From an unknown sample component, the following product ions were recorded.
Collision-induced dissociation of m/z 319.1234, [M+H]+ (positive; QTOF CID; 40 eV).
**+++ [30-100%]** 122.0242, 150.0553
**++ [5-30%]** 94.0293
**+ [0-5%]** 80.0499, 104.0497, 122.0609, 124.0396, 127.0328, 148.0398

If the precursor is [M+H]+, then M = 319.1234 - 1.0073 = 318.1161 Da.
57 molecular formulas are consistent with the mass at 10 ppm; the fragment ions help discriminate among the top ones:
C12H17ClF2N6 -3.2 ppm, 100%
C15H18N4O2S +3.4 ppm, 100%
C17H16F2N2O2 -5.8 ppm, 100%
Coverage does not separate C15H18N4O2S from C12H17ClF2N6; the formula is C15H18N4O2S (+3.4 ppm, RDBE 9).
Taking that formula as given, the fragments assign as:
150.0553 C8H8NO2+, loss of C7H11N3S
122.0609 C7H8NO+, loss of C8H11N3OS
122.0242 C6H4NO2+, loss of C9H15N3S
94.0293 C5H4NO+, loss of C10H15N3OS
Substructures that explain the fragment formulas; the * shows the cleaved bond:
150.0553 *C(=O)c1cccnc1OCC
122.0609 *c1cccnc1OCC
122.0242 *Oc1ncccc1C(*)=O
94.0293 *Oc1ncccc1*
Top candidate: 2-ethoxy-N-{5-methyl-4H,5H,6H,7H-[1,3]thiazolo[5,4-c]pyridin-2-yl}pyridine-3-carboxamide, C15H18N4O2S, SMILES CCOc1ncccc1C(=O)Nc1nc2c(s1)CN(C)CC2
